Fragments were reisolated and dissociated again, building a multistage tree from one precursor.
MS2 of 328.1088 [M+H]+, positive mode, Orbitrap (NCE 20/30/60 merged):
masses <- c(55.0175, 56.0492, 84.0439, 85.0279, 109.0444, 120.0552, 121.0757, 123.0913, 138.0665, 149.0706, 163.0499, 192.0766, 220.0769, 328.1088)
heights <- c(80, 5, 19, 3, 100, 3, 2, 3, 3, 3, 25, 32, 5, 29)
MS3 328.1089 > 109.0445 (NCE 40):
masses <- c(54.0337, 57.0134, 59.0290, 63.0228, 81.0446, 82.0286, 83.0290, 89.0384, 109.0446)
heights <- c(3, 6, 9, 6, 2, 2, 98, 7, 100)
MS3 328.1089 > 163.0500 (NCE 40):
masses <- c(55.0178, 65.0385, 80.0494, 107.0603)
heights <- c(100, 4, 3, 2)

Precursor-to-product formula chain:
C17H15FN3O3+ -(C10H9N3O3)-> C7H6F+
C17H15FN3O3+ -(C9H8FNO)-> C8H7N2O2+
1. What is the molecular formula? C17H14FN3O3
2. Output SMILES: O=C(Cc1ccc(F)cc1)N1CC(c2nc(-c3ccco3)no2)C1
